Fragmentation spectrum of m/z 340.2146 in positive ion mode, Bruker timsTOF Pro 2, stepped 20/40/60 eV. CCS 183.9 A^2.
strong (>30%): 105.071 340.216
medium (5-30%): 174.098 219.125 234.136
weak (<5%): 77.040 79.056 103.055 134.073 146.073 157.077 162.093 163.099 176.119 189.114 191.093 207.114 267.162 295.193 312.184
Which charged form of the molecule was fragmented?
[M+H]+
Which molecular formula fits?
C19H25N5O
Output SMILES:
Cc1cccc(CNC2CCN(c3nc(C(N)=O)nc(C)c3C)C2)c1
